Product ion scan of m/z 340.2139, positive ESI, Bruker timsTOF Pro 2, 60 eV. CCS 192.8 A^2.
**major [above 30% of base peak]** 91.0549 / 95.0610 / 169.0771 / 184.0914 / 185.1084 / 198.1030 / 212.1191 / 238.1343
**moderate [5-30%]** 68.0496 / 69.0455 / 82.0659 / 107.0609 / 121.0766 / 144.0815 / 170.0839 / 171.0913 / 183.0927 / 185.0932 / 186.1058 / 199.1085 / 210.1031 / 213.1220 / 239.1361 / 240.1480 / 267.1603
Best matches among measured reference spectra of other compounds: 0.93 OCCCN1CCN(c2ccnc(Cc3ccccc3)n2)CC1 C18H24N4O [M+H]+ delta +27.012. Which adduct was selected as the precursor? [M+H]+. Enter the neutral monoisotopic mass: 339.2059. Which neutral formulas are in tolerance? C19H25N5O (+2.1 ppm), C11H29N7O3S (+4.0 ppm), C13H30ClN5O3 (+8.6 ppm); 21 CHNOPSFCl formulas within 10 ppm. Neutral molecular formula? C19H25N5O. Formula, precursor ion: C19H26N5O+. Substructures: amide, tertiary amine, benzene ring, piperazine, pyrimidine. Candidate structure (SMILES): CCNC(=O)CN1CCN(c2ccnc(Cc3ccccc3)n2)CC1.
